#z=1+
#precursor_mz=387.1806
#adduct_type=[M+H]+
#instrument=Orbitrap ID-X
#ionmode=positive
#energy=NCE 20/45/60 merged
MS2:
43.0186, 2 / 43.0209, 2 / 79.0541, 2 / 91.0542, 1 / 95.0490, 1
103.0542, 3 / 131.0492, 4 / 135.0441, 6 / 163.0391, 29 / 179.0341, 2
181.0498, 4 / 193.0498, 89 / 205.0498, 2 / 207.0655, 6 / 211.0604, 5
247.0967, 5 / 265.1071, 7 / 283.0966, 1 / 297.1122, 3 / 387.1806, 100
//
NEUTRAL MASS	386.1729
PRECURSOR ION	C22H27O6+
FRAGMENTS	265.1071 C14H17O5+; 193.0498 C10H9O4+; 163.0391 C9H7O3+
DIAGNOSTIC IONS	135.0441 = methylenedioxybenzyl or methoxybenzoyl
FORMULA	C22H26O6
RDBE	10
CLASS	Flavonoids / Flavans
GROUPS	ketone; alcohol; methoxy; benzene ring
NAME	8-(2,3-dihydroxy-3-methylbutyl)-5,7-dimethoxy-2-phenyl-2,3-dihydrochromen-4-one
SMILES	COc1cc(OC)c2c(c1CC(O)C(C)(C)O)OC(c1ccccc1)CC2=O
